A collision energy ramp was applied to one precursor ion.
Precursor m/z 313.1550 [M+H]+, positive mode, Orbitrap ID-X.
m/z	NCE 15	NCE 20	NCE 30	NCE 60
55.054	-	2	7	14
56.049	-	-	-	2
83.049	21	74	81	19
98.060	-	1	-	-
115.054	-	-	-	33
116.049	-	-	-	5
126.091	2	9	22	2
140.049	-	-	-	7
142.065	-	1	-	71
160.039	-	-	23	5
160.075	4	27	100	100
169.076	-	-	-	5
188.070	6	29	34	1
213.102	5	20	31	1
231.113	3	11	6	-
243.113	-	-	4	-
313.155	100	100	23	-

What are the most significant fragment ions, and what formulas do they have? 231.113 C13H15N2O2+; 213.102 C13H13N2O+; 142.065 C10H8N+; 126.091 C7H12NO+; 83.049 C5H7O+; 55.054 C4H7+
Candidate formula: C18H20N2O3
Translate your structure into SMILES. Cc1cc(C(=O)N2CCOCC23CCOC3)nc2ccccc12
